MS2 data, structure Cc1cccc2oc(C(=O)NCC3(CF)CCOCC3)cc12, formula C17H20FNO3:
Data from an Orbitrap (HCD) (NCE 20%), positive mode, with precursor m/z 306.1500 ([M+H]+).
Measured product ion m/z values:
306.150	54
286.144	100
256.133	2
188.071	14
176.071	18
159.044	61
111.080	16
93.070	4
